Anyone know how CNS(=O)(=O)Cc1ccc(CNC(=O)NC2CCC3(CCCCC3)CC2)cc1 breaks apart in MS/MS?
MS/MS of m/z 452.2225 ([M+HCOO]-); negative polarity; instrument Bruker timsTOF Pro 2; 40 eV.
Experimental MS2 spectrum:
    {92.9889, 3%} (CH3NO2S-)
    {93.9965, 55%} (CH4NO2S-)
    {118.0659, 100%} (C8H8N-)
    {132.0809, 3%} (C9H10N-)
    {311.2128, 82%} (C20H27N2O-)
CCS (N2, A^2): 207.9
